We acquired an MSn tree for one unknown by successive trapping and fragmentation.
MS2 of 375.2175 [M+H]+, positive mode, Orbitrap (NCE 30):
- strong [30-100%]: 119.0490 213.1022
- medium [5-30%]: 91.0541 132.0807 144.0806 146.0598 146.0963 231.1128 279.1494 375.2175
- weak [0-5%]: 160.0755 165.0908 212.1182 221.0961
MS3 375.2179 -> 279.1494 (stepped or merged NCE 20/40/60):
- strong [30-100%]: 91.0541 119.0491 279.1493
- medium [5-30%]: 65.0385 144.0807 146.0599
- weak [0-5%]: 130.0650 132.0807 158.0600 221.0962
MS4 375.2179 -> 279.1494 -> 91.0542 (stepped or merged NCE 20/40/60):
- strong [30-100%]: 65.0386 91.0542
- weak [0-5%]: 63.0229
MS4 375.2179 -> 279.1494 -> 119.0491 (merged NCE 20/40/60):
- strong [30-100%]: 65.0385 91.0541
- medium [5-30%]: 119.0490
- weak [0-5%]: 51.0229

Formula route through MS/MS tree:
C23H27N4O+ -(C5H8N2)-> C18H19N2O+ -(C11H12N2O)-> C7H7+
C23H27N4O+ -(C5H8N2)-> C18H19N2O+ -(C10H12N2)-> C8H7O+
Q: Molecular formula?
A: C23H26N4O
Q: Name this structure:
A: (3S,4R)-1-{3-[(3,5-dimethyl-1H-pyrazol-1-yl)methyl]benzoyl}-4-phenylpyrrolidin-3-amine
Q: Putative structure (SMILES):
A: Cc1cc(C)n(Cc2cccc(C(=O)N3CC(N)C(c4ccccc4)C3)c2)n1
